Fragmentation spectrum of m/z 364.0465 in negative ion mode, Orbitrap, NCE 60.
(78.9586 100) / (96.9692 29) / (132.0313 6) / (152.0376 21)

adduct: [M-H]-
formula: C10H13FN5O7P
fragments: 152.0376 C5H3FN5-; 96.9692 H2O4P-; 78.9586 O3P-
smiles: Nc1nc(F)nc2c1ncn2C1OC(COP(=O)(O)O)C(O)C1O
name: fludarabine phosphate
